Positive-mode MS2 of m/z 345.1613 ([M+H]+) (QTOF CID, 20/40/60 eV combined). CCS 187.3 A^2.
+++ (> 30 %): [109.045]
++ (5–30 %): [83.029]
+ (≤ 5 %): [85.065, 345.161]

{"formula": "C19H21FN2O3", "groups": "amide; benzene ring; aryl fluoride", "smiles": "O=C(c1cc(C2CC2)on1)N(Cc1ccc(F)cc1)C1CCOCC1"}
